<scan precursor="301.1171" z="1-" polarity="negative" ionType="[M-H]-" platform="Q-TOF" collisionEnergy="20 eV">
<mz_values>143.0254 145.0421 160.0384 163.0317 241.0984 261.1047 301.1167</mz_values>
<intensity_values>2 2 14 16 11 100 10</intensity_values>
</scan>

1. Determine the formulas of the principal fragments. 261.1047 C14H14FN2O2-; 163.0317 C8H4FN2O-; 160.0384 C7H5F3N-
2. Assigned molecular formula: C14H17F3N2O2
3. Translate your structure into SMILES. O1CCC(NC(=O)Cc2cnccc2C(F)(F)F)C1(C)C
